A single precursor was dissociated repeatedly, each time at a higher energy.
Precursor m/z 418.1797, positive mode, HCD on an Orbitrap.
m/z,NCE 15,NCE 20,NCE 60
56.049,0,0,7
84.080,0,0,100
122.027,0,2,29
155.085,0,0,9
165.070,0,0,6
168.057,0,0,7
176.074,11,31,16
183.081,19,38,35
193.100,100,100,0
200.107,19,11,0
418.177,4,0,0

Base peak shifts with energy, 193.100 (C7H17N2O2S+) first, then 84.080 (C5H10N+) at the top of the ramp.
- Name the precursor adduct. [M+H]+
- Can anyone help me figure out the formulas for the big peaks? 200.107 C13H14NO+, 193.100 C7H17N2O2S+, 183.081 C13H11O+, 176.074 C7H14NO2S+, 122.027 C3H8NO2S+, 84.080 C5H10N+
- Molecular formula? C21H27N3O4S
- Which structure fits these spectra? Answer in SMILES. CCS(=O)(=O)N1CCC(NC(=O)NCc2cccc(Oc3ccccc3)c2)CC1
